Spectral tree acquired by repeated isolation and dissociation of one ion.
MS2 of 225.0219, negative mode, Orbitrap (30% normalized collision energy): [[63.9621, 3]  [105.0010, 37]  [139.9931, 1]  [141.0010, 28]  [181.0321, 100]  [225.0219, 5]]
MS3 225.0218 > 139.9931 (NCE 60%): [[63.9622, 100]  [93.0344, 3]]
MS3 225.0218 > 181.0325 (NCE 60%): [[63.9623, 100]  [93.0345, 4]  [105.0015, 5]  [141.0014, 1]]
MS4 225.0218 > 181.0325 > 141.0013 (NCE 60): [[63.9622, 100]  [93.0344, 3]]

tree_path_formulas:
C10H9O4S- -(C4H5O2)-> C6H4O2S-
C10H9O4S- -(CO2)-> C9H9O2S- -(C3H4)-> C6H5O2S-
1. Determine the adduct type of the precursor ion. [M-H]-
2. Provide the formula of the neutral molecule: C10H10O4S
3. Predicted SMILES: O=C(O)c1ccc(S(=O)(=O)C2CC2)cc1
4. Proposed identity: 4-(Cyclopropylsulfonyl)benzoic acid
